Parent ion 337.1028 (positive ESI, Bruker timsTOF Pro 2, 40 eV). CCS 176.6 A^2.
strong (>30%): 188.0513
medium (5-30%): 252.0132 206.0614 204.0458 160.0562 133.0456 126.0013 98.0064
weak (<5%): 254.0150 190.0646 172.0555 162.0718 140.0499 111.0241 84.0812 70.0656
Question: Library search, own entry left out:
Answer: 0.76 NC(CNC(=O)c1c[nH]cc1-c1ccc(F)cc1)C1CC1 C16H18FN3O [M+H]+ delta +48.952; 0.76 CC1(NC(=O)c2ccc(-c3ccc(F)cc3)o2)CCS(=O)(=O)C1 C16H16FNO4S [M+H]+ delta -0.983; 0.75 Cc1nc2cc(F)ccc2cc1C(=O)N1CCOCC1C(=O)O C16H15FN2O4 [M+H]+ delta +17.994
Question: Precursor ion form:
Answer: [M+H]+
Question: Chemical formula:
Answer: C16H17FN2O3S
Question: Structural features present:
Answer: sulfonamide; benzene ring; pyridine; aryl fluoride
Question: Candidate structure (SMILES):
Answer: CN(CC1CC1)S(=O)(=O)c1cccnc1Oc1ccc(F)cc1
